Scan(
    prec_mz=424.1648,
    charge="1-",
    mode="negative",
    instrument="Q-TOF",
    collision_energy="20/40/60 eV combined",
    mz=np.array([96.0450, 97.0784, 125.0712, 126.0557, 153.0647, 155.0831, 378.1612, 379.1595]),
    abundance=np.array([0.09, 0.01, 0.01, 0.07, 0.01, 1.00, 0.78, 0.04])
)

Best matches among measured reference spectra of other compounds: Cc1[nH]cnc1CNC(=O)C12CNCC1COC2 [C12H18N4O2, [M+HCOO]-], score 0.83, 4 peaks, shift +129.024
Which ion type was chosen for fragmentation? [M+HCOO]-
Monoisotopic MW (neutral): 379.1663
Which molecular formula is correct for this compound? C19H26ClN3O3
Peak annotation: 378.1612 C19H25ClN3O3-; 155.0831 C7H11N2O2-; 126.0557 C6H8NO2-; 96.0450 C5H6NO-
Q: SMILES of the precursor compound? CC(C)C(CNC(=O)N1CCC2(CC1)NC(=O)CO2)c1ccc(Cl)cc1
